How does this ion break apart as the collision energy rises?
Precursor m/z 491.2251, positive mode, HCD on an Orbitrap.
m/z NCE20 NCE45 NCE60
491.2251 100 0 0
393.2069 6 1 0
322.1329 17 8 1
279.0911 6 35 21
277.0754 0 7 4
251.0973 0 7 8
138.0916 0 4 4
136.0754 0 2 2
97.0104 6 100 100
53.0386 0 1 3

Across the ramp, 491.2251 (C23H35N6O2S2+) is the base peak at the low end and 97.0104 (C5H5S+) at the high end.
adduct: [M+H]+
fragments: 322.1329 C14H20N5O2S+; 279.0911 C12H15N4O2S+; 97.0104 C5H5S+
formula: C23H34N6O2S2
smiles: CCCCN(CCNC(=O)C1CCCN(c2nnc(N3CCCC3=O)s2)C1)Cc1cccs1
